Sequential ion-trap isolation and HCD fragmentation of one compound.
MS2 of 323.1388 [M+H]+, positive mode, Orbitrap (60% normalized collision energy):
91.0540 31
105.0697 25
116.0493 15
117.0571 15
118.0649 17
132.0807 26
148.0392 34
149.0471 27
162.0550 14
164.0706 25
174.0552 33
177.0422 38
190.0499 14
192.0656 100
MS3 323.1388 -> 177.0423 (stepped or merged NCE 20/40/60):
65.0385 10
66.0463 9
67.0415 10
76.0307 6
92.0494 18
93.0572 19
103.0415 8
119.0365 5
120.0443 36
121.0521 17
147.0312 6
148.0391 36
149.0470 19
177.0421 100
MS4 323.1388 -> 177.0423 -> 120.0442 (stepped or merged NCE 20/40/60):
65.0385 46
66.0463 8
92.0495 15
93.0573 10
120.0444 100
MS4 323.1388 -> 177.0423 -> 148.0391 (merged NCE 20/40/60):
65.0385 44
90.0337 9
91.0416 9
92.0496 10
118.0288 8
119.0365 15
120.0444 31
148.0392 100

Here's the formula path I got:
C19H19N2O3+ -(C10H12N)-> C9H7NO3+ -(CHO)-> C8H6NO2+
1. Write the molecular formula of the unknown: C19H18N2O3
2. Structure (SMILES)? COc1ccc2c(c1OC)C(=O)N1N=C(c3ccc(C)cc3)CC21
